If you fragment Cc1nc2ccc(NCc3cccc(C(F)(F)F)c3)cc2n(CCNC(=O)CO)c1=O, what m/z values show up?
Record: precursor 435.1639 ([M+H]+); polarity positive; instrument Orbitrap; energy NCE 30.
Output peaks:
102.0549 Th, 100 <C4H8NO2+>;
159.0418 Th, 4 <C8H6F3+>;
175.0741 Th, 31 <C9H9N3O+>;
176.0822 Th, 3 <C9H10N3O+>;
276.1220 Th, 27;
334.1162 Th, 38 <C17H15F3N3O+>;
360.1314 Th, 18 <C19H17F3N3O+>;
435.1631 Th, 6 <C21H22F3N4O3+>
